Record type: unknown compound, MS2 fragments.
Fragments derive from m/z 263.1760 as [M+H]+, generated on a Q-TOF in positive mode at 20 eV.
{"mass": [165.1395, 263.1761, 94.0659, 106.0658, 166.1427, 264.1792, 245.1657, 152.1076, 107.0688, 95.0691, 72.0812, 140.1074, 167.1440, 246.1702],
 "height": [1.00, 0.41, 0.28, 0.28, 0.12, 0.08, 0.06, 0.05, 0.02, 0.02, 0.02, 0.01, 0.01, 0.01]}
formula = C15H22N2O2
smiles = CCCN(CCc1ccccn1)C(=O)C1(O)CCC1
name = 1-hydroxy-N-propyl-N-[2-(pyridin-2-yl)ethyl]cyclobutane-1-carboxamide
